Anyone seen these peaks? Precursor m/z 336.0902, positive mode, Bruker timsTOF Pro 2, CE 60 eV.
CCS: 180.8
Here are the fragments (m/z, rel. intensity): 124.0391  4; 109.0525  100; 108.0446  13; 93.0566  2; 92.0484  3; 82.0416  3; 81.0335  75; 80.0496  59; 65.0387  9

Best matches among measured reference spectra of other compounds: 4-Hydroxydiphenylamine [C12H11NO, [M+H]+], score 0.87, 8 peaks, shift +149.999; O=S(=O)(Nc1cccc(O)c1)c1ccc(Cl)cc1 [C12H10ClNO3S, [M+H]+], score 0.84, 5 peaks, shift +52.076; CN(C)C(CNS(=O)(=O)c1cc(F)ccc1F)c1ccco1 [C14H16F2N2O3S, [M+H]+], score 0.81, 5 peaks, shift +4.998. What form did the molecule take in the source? [M+H]+. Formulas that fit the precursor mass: C16H17NO5S (+0.5 ppm), C17H10FN5O2 (+3.2 ppm), C14H16F3NO3S (+7.8 ppm), C10H15F2N7S2 (+9.2 ppm), C13H21NO5S2 (-9.5 ppm); 78 CHNOPSFCl formulas within 10 ppm. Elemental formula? C16H17NO5S. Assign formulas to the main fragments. 109.0525 C6H7NO+; 108.0446 C6H6NO+; 80.0496 C5H6N+; 65.0387 C5H5+. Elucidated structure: CCCOc1cccc(NS(=O)(=O)c2ccc(C(=O)O)cc2)c1.
